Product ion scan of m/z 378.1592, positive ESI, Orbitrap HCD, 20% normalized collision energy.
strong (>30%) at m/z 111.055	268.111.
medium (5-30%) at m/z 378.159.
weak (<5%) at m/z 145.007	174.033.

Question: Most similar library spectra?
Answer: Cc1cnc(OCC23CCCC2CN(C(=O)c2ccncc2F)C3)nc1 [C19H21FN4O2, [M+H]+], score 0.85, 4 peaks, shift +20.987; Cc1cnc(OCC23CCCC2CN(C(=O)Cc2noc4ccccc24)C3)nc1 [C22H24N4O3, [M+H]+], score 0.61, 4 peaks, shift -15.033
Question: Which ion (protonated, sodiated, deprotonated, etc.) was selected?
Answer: [M+H]+
Question: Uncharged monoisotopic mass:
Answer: 377.1522
Question: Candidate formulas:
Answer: C17H23N5O3S (-0.6 ppm), C16H31Cl2F2NS (-0.8 ppm), C12H26F3N5OS2 (-3.1 ppm), C11H29Cl2N7OS (-3.2 ppm), C14H30ClF2N3S2 (-4.9 ppm); 45 CHNOPSFCl formulas within 5 ppm
Question: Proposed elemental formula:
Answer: C17H23N5O3S
Question: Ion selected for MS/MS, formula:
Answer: C17H24N5O3S+
Question: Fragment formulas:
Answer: 268.111 C12H18N3O2S+; 145.007 C4H5N2O2S+; 111.055 C5H7N2O+
Question: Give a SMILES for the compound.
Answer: Cc1ccnc(OCC23CCCC2CN(S(=O)(=O)c2cnn(C)c2)C3)n1
